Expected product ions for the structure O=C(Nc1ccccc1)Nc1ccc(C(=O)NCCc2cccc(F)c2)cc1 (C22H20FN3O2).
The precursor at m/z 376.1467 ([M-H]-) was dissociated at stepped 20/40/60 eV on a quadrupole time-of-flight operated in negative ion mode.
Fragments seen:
92.0512:39
109.0463:10 = C7H6F-
117.0461:4 = C7H5N2-
135.0566:27 = C7H7N2O-
147.0569:2 = C8H7N2O-
257.1100:100 = C15H14FN2O-
283.0891:16 = C16H12FN2O2-
Collision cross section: 204.6
